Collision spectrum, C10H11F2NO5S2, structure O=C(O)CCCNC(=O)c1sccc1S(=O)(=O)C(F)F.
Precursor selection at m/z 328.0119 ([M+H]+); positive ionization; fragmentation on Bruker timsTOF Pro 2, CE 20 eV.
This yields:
224.9491 100 C6H3F2O3S2+
176.9479 14 C5H2FO2S2+
174.9523 14 C5H3O3S2+
310.0019 11 C10H10F2NO4S2+
CCS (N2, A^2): 161.0
